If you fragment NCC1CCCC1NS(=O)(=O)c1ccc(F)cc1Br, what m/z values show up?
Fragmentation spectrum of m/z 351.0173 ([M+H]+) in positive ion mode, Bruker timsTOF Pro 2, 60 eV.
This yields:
s (above 30% of base peak) at m/z 172.940 [C6H3BrF+].
m (5-30%) at m/z 79.054 [C6H7+] 79.057 80.048 [C5H6N+] 81.071 [C6H9+] 112.032 188.936 236.900.
w (below 5%) at m/z 253.933.
